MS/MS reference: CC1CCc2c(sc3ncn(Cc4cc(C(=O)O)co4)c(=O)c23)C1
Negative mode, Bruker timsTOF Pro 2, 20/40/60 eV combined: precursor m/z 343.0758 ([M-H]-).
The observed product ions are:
{"mass_to_charge": [177.013,219.060,299.086,343.075],
 "relInt": [38.8,100.0,62.7,7.3],
 "label": ["C8H5N2OS-","C11H11N2OS-","C16H15N2O2S-","C17H15N2O4S-"]}
